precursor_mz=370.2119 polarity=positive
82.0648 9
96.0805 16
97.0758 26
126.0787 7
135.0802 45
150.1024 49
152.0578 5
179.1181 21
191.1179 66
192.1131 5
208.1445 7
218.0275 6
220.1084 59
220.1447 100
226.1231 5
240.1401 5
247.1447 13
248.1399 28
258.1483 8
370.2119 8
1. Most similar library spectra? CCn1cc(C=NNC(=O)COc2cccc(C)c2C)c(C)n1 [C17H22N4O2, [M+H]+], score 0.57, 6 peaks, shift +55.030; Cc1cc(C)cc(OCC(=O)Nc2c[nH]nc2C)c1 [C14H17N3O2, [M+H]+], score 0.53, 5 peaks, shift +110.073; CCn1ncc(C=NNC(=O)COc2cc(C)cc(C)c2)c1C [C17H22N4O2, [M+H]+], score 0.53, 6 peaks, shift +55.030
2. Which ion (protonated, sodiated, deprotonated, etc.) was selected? [M+H]+
3. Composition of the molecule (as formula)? C21H27N3O3
4. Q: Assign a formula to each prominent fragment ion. 220.1447 C12H18N3O+; 220.1084 C11H14N3O2+; 191.1179 C11H15N2O+; 150.1024 C8H12N3+; 135.0802 C9H11O+
5. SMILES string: n1nc(C23CCC2CCN3C(=O)COc2cc(C)ccc2C)oc1C(C)C
6. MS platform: Orbitrap ID-X
7. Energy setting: NCE 30%
